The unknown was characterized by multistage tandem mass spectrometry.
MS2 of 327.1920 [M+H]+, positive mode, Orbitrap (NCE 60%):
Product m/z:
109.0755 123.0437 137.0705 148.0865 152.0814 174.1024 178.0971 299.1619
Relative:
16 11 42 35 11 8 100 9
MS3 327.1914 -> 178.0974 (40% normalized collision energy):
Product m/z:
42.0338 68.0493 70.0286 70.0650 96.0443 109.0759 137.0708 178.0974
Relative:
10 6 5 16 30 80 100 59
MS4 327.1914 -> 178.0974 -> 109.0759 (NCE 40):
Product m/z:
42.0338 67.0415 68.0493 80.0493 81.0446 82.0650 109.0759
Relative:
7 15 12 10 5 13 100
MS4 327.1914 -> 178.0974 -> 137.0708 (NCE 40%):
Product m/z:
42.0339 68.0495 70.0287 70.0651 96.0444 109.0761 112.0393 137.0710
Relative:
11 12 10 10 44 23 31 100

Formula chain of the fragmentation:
C17H23N6O+ -(C8H11N3)-> C9H12N3O+ -(C2H3N)-> C7H9N2O+
FORMULA	C17H22N6O
SMILES	c1(N2CCN(c3cc(OC)ncn3)CC2)cc(C2CCC2)ncn1
